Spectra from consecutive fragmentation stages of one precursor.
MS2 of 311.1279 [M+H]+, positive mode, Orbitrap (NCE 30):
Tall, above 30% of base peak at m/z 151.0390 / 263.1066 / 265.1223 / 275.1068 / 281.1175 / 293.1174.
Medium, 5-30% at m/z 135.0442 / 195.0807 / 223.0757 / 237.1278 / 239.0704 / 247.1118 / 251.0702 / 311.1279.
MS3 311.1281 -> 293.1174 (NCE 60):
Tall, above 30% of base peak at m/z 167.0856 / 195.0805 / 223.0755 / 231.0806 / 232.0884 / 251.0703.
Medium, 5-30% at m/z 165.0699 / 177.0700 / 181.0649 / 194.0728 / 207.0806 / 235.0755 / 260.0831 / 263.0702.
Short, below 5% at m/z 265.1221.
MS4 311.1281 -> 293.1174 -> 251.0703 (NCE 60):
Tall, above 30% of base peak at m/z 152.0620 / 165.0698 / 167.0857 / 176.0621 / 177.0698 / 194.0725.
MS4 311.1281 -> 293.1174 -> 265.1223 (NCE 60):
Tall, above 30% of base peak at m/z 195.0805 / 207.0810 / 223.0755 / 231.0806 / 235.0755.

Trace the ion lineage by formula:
C19H19O4+ -(H2O)-> C19H17O3+ -(C3H6)-> C16H11O3+
C19H19O4+ -(H2O)-> C19H17O3+ -(CO)-> C18H17O2+
- MolecularFormula: C19H18O4
- Predicted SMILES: C1(O)c2ccc3c(c2C(=O)c2cccc(O)c21)C(O)CC(C)C3
- Known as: 1,7,8-trihydroxy-3-methyl-2,3,4,7-tetrahydro-1H-benzo[a]anthracen-12-one
